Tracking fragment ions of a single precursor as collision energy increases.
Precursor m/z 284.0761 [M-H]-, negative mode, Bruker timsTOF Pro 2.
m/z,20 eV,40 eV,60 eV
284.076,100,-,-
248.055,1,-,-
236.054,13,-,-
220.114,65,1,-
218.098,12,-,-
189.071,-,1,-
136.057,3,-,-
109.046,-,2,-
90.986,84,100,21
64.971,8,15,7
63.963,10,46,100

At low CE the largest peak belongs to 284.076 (C13H15FNO3S-); by high CE, 63.963 (O2S-) is largest.
formula: C13H16FNO3S
smiles: N(Cc1ccc(F)c(C)c1)C(=O)C1CCS(=O)(=O)C1
